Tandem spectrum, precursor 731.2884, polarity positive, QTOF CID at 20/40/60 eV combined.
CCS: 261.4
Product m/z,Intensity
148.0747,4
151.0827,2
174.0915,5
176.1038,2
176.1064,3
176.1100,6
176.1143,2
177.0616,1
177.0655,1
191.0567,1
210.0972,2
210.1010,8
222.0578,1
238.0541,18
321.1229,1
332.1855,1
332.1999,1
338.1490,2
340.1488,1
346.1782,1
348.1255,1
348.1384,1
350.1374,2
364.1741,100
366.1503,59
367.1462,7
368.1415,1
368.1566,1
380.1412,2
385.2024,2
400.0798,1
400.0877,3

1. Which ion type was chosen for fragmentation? [2M+H]+
2. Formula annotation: C17H23N3O4S
3. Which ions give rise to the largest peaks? 238.0541 C11H12NO3S+; 174.0915 C11H12NO+; 148.0747 C9H10NO+
4. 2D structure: CC(=O)N1CCCc2cc(S(=O)(=O)NC3CCCCNC3=O)ccc21
